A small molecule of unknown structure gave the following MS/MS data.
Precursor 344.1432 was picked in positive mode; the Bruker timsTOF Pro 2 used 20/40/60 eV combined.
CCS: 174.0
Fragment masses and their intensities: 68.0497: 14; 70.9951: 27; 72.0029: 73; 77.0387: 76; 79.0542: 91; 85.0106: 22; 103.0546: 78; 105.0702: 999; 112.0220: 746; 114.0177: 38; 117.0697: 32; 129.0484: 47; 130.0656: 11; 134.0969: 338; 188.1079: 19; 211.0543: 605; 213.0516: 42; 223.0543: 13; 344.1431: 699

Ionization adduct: [M+H]+
Exact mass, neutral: 343.1354
Label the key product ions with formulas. 134.0969 C9H12N+, 112.0220 C5H6NS+, 105.0702 C8H9+
Determine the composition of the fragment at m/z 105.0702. C8H9+
Formula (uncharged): C18H21N3O2S
Which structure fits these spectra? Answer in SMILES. Cc1csc(CNC(=O)C2CC(=O)N(CCc3ccccc3)C2)n1
